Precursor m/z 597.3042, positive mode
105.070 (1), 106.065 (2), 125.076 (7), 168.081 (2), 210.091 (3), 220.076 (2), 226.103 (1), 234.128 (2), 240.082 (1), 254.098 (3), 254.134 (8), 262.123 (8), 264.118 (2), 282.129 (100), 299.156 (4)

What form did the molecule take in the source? [2M+H]+. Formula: C18H19FN2O. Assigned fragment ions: 282.129 C18H17FNO+, 262.123 C18H16NO+, 254.134 C17H17FN+. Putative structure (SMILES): NCc1cccc(NC(=O)C2(c3ccc(F)cc3)CCC2)c1. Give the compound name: N-[3-(aminomethyl)phenyl]-1-(4-fluorophenyl)cyclobutane-1-carboxamide. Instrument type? Bruker timsTOF Pro 2. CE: 40 eV. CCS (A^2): 249.3.
